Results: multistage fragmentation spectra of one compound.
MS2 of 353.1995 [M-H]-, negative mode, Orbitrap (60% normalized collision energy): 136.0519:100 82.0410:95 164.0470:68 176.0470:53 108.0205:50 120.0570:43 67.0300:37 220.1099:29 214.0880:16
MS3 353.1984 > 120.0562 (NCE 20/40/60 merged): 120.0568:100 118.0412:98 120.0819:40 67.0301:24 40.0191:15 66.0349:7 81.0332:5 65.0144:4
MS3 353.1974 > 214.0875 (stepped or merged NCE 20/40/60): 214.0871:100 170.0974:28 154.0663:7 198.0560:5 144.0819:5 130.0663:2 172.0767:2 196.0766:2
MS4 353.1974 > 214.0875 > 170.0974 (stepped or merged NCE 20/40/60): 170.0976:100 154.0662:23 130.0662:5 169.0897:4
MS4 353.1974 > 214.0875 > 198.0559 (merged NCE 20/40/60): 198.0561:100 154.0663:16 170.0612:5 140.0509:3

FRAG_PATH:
C20H25N4O2- -(C14H19NO2)-> C6H6N3-
C20H25N4O2- -(C7H13N3)-> C13H12NO2- -(CO2)-> C12H12N-
C20H25N4O2- -(C7H13N3)-> C13H12NO2- -(CH4)-> C12H8NO2-
- Which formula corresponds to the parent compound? C20H26N4O2
- SMILES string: Cc1cccc(N2CC(C(=O)Nc3ccnn3C(C)(C)C)CC2=O)c1C
